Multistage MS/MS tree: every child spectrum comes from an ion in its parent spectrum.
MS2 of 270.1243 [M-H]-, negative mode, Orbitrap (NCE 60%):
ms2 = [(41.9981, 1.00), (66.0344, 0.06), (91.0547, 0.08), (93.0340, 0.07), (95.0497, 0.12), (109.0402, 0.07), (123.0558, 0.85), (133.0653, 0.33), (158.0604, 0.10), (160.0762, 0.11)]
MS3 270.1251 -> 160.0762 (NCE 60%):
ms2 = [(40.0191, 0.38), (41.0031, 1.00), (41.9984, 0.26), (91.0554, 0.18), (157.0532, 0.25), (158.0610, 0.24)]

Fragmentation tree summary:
C15H16N3O2- -(C5H6N2O)-> C10H10NO-
Give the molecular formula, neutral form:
C15H17N3O2
Structure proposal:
Cc1ccc(C(=O)N2CCC(c3cc(O)[nH]n3)C2)cc1
Known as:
3-[1-(4-methylbenzoyl)pyrrolidin-3-yl]-1H-pyrazol-5-ol
